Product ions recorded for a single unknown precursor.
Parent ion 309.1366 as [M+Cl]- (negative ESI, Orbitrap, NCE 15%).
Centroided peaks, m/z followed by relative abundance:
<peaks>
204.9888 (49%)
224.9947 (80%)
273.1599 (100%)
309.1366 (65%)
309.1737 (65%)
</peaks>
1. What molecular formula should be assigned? C16H22N2O2
2. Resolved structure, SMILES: CCc1cc(NC(=O)C2(C)CCC(=O)NC2)ccc1C
